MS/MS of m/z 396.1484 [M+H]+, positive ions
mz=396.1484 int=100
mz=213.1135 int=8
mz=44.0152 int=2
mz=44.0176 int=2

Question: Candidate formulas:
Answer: C20H21N5O2S (-1.2 ppm), C13H24F3NO9 (+2.0 ppm), C12H20ClF2N9O2 (+3.7 ppm); 63 CHNOPSFCl formulas within 5 ppm
Question: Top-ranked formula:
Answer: C20H21N5O2S
Question: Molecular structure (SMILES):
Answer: CC(Nc1nc(-c2cccnc2)nc2c1CCC2)c1cccc(S(N)(=O)=O)c1
Question: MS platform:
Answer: Orbitrap ID-X
Question: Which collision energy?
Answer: NCE 20
